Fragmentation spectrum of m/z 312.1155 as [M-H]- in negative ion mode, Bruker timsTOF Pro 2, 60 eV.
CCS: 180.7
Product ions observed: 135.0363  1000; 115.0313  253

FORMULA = C17H16FN3O2
PRECURSOR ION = C17H15FN3O2-
RDBE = 11
GROUPS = amide, methoxy, benzene ring, imidazole, aryl fluoride
NAME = N-[(5-fluoro-1H-1,3-benzodiazol-2-yl)methyl]-4-(methoxymethyl)benzamide
SMILES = COCc1ccc(C(=O)NCc2nc3cc(F)ccc3[nH]2)cc1
